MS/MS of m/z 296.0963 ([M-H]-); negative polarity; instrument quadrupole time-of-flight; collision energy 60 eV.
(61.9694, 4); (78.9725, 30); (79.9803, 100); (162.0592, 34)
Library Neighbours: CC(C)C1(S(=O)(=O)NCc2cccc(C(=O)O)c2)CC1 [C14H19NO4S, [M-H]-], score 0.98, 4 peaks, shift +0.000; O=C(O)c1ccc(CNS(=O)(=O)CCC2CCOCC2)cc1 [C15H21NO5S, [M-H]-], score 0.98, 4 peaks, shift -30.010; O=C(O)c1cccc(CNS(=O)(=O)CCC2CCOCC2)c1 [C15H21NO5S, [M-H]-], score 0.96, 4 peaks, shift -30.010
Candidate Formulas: C14H19NO4S (+0.3 ppm), C9H14F3N5O3 (-4.4 ppm), C12H16FN5OS (-8.0 ppm); 32 CHNOPSFCl formulas within 10 ppm
Formula: C14H19NO4S
Fragments: 162.0592 C6H12NO2S-; 79.9803 H2NO2S-; 78.9725 HNO2S-
Rdbe: 6
Smiles: c1cc(CNS(=O)(=O)C2(C(C)C)CC2)ccc1C(=O)O
